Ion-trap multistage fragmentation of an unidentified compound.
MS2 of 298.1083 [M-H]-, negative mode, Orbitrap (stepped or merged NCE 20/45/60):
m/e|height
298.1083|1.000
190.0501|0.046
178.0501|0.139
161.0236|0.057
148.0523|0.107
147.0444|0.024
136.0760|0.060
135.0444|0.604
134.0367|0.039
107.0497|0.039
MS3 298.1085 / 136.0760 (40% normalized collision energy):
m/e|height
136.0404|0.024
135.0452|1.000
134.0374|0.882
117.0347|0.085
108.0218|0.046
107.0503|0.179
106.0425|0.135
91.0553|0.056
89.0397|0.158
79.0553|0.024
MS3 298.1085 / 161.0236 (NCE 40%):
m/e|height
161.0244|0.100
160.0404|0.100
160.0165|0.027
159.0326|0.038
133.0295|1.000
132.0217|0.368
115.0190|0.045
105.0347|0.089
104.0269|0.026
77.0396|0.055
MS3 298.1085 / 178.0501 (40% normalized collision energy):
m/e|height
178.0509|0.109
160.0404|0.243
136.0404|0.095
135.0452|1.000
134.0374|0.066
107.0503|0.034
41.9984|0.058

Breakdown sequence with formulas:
C17H16NO4-, minus C9H6O3 gives C8H10NO-
C17H16NO4-, minus C8H11NO gives C9H5O3-
C17H16NO4-, minus C8H8O gives C9H8NO3-
{"formula": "C17H17NO4", "smiles": "O=C(C=Cc1ccc(O)c(O)c1)NCCc1ccc(O)cc1", "name": "n-trans-caffeoyltyramine", "reported_from": "Lycium chinense, Limoniastrum guyonianum, Ceratostigma willmottianum, Annona montana and 2 more"}
